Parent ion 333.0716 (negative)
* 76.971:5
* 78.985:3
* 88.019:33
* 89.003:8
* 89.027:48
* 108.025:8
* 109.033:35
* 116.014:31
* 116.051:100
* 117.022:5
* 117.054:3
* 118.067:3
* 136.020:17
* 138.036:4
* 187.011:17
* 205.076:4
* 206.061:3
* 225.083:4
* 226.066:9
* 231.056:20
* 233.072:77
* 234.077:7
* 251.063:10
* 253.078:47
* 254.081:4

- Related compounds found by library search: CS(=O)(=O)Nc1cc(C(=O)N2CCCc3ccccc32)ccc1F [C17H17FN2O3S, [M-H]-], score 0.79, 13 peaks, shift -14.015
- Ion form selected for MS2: [M-H]-
- Elemental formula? C16H15FN2O3S
- Write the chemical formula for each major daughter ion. 253.078 C15H10FN2O-; 233.072 C15H9N2O-; 116.051 C8H6N-; 89.027 C6H3N-; 88.019 C6H2N-
- Molecular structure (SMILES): CS(=O)(=O)Nc1cc(C(=O)N2CCc3ccccc32)ccc1F
- Which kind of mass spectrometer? Bruker timsTOF Pro 2
- Which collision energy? 60 eV
- CCS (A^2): 177.7
